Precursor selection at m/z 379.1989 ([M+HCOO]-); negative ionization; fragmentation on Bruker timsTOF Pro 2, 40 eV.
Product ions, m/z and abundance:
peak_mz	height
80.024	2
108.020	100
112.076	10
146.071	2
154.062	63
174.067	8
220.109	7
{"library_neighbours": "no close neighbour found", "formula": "C17H26N4O3", "fragments": "220.109 C11H14N3O2-; 174.067 C9H8N3O-; 154.062 C6H8N3O2-; 112.076 C6H10NO-; 108.020 C4H2N3O-", "rdbe": "7", "smiles": "CCOC(=O)c1ncn(C2CCN(C(=O)C3CC3CC)CC2)c1N"}
